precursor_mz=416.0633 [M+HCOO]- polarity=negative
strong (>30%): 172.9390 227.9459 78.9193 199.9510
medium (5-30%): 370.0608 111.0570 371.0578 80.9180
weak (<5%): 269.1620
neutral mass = 371.0645
formula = C15H19BrFN3O2
groups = amide; urea; benzene ring; pyrrolidine; aryl fluoride; aryl bromide
smiles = CCC(=O)N1CCC(NC(=O)NCc2ccc(Br)c(F)c2)C1
instrument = Bruker timsTOF Pro 2
collision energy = 40 eV
ccs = 194.3
